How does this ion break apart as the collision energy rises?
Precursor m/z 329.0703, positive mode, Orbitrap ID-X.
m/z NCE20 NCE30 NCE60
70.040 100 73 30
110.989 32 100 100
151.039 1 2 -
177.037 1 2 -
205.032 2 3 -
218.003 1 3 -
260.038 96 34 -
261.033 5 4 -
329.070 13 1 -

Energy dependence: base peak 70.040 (C2H4N3+) at low CE -> 110.989 (C5H3OS+) at high CE.
- Precursor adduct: [M+H]+
- Composition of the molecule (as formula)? C15H12N4O3S
- Structural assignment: c1ccsc1C(=O)Oc1ccc(C=Nn2cnnc2)cc1OC
